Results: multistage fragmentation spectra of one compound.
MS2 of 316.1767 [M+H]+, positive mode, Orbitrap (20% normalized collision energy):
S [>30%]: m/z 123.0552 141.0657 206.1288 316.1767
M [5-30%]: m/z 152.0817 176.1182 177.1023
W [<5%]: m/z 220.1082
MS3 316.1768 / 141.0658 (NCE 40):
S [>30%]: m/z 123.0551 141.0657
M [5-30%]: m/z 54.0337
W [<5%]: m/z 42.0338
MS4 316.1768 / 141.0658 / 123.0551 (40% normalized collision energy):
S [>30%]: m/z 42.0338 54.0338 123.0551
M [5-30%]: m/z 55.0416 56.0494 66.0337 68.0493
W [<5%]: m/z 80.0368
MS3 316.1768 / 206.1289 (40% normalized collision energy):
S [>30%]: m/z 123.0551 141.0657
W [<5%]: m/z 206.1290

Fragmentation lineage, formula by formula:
C16H22N5O2+, minus C5H6N2O gives C11H16N3O+
- Empirical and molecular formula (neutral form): C16H21N5O2
- Give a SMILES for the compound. C(Oc1ccc(C)nn1)C1CCN(C(=O)c2cc(C)nn2C)C1
